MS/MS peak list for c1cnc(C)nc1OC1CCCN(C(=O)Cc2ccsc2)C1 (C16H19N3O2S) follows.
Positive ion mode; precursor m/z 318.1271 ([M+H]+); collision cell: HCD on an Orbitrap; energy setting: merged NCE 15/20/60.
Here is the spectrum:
208.0791: 100% [C11H14NOS+]; 84.0804: 75% [C5H10N+]; 97.0104: 16% [C5H5S+]; 56.0491: 5% [C3H6N+]; 111.0551: 4% [C5H7N2O+]; 318.1274: 3% [C16H20N3O2S+]; 93.0695: 3%
